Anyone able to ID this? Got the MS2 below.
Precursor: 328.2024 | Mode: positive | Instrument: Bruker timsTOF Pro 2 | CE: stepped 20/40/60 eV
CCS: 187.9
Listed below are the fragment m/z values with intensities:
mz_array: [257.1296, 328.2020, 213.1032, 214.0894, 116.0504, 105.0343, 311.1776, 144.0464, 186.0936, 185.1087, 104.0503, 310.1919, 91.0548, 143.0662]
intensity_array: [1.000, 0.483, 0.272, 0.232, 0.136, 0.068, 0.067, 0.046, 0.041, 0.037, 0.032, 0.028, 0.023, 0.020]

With [M+H]+ as the ion type, we get M = 328.2024 - 1.0073 = 327.1951.
10 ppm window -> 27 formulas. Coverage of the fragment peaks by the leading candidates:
C12H25N9S -0.7 ppm, 83%
C19H25N3O2 +1.4 ppm, 99%
C17H30NO3P -3.7 ppm, 76%
C12H22FN9O +6.1 ppm, 82%
C15H21N9 +9.6 ppm, 85%
With C19H25N3O2, the peak at m/z 214.0894 becomes C13H12NO2+; with C15H21N9 it stays unassigned.
In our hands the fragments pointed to C19H25N3O2: +1.4 ppm, RDBE 9.
Fragment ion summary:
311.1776 C19H23N2O2+, loss of ammonia (H3N)
257.1296 C15H17N2O2+, loss of C4H9N
214.0894 C13H12NO2+, loss of C6H14N2
213.1032 C13H13N2O+, loss of C6H13NO
116.0504 C8H6N+, loss of C11H20N2O2
Candidate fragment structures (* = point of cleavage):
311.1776 *CCN(CC(*)(C)C)C(=O)c1nc(-c2ccccc2)oc1C(C)C
214.0894 *C(=O)c1nc(-c2ccccc2)oc1C(C)C
These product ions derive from CC(C)c1oc(-c2ccccc2)nc1C(=O)N1CCNC(C)(C)C1, molecular formula C19H25N3O2.
